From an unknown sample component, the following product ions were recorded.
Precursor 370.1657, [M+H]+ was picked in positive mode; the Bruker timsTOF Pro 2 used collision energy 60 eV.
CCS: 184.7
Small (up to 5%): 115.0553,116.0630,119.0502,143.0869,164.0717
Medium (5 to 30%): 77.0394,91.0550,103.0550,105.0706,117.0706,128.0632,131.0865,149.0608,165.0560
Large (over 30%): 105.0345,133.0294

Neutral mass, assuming [M+H]+: 370.1657 - 1.0073 = 369.1584 Da.
How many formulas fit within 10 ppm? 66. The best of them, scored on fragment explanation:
C14H23N7O3S +0.3 ppm, 100%
C18H24FNO6 -0.9 ppm, 100%
C21H23NO5 +2.2 ppm, 100%
C16H24ClN5O3 +4.5 ppm, 100%
C15H24N5O4P +5.0 ppm, 100%
Equal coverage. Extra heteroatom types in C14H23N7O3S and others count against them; C21H23NO5 stands (+2.2 ppm, RDBE 11).
Fragment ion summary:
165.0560 C9H9O3+, loss of C12H15NO2
149.0608 C9H9O2+, loss of C12H15NO3
133.0294 C8H5O2+, loss of C13H19NO3
131.0865 C10H11+, loss of C11H13NO5
105.0345 C7H5O+, loss of C14H19NO4; benzoyl
91.0550 C7H7+, loss of C14H17NO5; benzyl/tropylium
77.0394 C6H5+, loss of C15H19NO5; phenyl
Substructure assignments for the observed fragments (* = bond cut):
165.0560 *Cc1ccc(OC)c(C(=O)O)c1
149.0608 *Cc1ccc(OC)c(C(*)=O)c1
105.0345 *c1ccc(OC)c(*)c1
77.0394 *c1ccccc1
Identified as COc1ccc(CNC(=O)C2(c3ccccc3)CCOCC2)cc1C(=O)O (molecular formula C21H23NO5).
Be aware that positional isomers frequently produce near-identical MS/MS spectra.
